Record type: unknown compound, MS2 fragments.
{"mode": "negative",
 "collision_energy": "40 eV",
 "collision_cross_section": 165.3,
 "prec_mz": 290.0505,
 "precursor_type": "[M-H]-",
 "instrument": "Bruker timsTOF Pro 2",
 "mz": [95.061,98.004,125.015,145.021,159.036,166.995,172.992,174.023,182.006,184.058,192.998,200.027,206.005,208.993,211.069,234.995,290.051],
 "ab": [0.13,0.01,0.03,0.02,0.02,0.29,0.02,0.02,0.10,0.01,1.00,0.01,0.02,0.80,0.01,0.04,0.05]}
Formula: C14H11ClFN3O
Groups: benzene ring; indole; aryl fluoride; aryl chloride
Smiles: Fc1ccc2[nH]c(-c3nc(CC4CC4)no3)c(Cl)c2c1
